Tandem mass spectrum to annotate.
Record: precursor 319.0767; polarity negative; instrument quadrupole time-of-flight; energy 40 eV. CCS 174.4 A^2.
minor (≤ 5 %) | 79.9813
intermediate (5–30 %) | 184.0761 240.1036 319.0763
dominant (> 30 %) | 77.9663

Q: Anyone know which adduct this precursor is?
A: [M-H]-
Q: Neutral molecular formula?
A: C15H16N2O4S
Q: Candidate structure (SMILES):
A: NS(=O)(=O)c1ccc(C(=O)N2CCCC2c2ccccc2)o1
